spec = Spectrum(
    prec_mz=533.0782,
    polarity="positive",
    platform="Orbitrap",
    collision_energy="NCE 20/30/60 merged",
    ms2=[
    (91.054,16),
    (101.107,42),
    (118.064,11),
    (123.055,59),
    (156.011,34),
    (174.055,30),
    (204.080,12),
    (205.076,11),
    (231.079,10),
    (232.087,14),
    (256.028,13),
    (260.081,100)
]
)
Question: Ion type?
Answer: [M]+
Question: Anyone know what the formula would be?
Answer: C22H21N4O8S2+
Question: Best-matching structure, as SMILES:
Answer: NC(=O)c1cc[n+](CC2=C(C(=O)O)N3C(=O)C(NC(=O)C(c4ccccc4)S(=O)(=O)O)C3SC2)cc1
Question: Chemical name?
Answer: cefsulodin
